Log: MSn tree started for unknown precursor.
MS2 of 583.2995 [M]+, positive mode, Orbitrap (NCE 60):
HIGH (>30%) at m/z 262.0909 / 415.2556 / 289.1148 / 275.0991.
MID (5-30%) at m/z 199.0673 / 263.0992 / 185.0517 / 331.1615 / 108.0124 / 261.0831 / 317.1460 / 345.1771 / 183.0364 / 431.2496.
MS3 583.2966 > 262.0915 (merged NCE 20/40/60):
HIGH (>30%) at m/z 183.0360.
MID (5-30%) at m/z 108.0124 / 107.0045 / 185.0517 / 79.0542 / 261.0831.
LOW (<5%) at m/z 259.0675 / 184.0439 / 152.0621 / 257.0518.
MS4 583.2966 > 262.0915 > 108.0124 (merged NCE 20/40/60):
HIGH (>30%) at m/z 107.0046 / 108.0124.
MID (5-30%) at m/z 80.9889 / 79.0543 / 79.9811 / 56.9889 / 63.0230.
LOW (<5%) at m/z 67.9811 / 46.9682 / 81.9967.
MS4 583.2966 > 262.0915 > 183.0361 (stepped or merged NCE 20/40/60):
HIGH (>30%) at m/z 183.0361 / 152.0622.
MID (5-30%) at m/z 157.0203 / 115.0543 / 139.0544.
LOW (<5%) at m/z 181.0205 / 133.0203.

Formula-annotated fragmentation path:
C37H44O4P+ -(C19H29O4)-> C18H15P+ -(C6H7)-> C12H8P+
1. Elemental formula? C37H44O4P+
2. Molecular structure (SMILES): COc1cc(C(=O)OCCCCCCCCCCC[P+](c2ccccc2)(c2ccccc2)c2ccccc2)ccc1O
3. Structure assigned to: (11-((4-Hydroxy-3-methoxybenzoyl)oxy)undecyl)triphenylphosphonium
